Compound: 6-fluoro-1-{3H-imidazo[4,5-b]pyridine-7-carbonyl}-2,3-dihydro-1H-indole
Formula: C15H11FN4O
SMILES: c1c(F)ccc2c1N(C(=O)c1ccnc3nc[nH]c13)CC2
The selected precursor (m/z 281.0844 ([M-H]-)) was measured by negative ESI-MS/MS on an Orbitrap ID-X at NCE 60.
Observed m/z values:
>30%	118.041
5-30%	117.033 / 91.030 / 41.998 / 134.040
<5%	136.056
